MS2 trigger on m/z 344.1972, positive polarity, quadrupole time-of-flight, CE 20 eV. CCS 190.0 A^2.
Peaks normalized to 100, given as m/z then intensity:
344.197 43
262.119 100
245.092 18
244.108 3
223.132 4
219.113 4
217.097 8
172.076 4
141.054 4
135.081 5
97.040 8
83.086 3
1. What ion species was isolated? [M+H]+
2. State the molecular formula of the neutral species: C19H25N3O3
3. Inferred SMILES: CCc1ccccc1OCc1nc(CC(=O)NC2CCCCC2)no1
